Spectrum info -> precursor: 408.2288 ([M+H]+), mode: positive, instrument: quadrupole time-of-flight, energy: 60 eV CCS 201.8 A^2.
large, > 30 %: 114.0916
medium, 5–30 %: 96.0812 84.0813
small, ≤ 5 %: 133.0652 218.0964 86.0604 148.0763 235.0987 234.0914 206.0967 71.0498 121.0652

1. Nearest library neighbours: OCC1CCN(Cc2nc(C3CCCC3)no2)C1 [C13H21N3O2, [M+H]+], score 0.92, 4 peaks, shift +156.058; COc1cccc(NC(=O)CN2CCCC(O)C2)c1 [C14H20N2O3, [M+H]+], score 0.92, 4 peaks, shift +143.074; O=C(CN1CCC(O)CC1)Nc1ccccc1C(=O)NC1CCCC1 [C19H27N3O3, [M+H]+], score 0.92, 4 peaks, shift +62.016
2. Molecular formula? C24H29N3O3
3. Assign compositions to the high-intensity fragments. 114.0916 C6H12NO+; 96.0812 C6H10N+; 84.0813 C5H10N+
4. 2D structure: COc1ccc(C(CNC(=O)CN2CCCC(O)C2)c2c[nH]c3ccccc23)cc1
5. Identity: 2-(3-hydroxypiperidin-1-yl)-N-[2-(1H-indol-3-yl)-2-(4-methoxyphenyl)ethyl]acetamide
